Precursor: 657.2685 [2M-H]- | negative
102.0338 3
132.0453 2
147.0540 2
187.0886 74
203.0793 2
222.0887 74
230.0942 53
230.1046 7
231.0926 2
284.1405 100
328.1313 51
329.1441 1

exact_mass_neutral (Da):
329.1376
Formula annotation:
C17H19N3O4
Write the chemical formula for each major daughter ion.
328.1313 C17H18N3O4-; 284.1405 C16H18N3O2-; 230.0942 C12H12N3O2-; 222.0887 C10H12N3O3-; 187.0886 C11H11N2O-
Deduced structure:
COc1ccc(Cn2cc(C(=O)N3CCC(C(=O)O)C3)cn2)cc1
Annotated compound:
1-{1-[(4-methoxyphenyl)methyl]-1H-pyrazole-4-carbonyl}pyrrolidine-3-carboxylic acid
Instrument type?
Bruker timsTOF Pro 2
CE:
60 eV
CCS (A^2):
234.5
